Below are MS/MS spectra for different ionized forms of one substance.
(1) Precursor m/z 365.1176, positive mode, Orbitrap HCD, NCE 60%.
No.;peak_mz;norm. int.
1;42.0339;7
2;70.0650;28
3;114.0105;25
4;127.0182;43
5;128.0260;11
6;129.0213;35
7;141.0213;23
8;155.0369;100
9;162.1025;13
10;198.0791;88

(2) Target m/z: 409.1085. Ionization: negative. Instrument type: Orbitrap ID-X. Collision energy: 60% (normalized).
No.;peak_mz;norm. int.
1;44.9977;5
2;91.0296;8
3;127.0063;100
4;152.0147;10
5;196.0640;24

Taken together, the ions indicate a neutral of 364.1103 from 365.1176 as [M+H]+; 364.1103 from 409.1085 as [M+HCOO]-.
Anyone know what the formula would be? C17H18ClFN4O2
Product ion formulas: from the [M+HCOO]- precursor, 196.0640 C9H11ClN3-; 91.0296 C5H3N2-
Canonical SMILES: COc1ccc(NC(=O)N2CCN(c3ccncc3Cl)CC2)cc1F
